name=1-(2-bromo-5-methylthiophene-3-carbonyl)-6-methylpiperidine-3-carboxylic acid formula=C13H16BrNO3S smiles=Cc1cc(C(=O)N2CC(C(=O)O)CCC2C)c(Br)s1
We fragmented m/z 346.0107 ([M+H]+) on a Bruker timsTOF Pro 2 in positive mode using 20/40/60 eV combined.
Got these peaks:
202.916 999 C6H4BrOS+
96.003 125 C5H4S+
346.011 87 C13H17BrNO3S+
174.922 87 C5H4BrS+
130.950 50
126.092 37 C7H12NO+
98.097 24 C6H12N+
